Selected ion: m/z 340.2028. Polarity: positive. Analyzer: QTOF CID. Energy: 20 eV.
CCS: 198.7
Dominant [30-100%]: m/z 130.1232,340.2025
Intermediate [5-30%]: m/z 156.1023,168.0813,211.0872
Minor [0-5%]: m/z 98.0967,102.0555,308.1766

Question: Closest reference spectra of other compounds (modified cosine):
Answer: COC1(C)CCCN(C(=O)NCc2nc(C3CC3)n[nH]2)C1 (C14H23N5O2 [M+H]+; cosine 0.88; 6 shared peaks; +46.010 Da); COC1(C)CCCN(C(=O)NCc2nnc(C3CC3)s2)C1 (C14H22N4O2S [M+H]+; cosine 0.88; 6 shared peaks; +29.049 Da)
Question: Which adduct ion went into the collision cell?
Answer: [M+H]+
Question: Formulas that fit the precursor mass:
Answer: C20H25N3O2 (+2.5 ppm), C10H26FN9OS (-2.9 ppm), C12H30ClN7S (-4.9 ppm); 29 CHNOPSFCl formulas within 10 ppm
Question: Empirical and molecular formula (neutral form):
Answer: C20H25N3O2
Question: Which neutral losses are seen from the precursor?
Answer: CH4O (methanol) to 308.1766
Question: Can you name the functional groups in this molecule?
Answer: methoxy, urea, benzene ring, pyridine, piperidine
Question: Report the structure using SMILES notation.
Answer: c1cc(CNC(=O)N2CCCC(COC)C2)ccc1-c1cccnc1
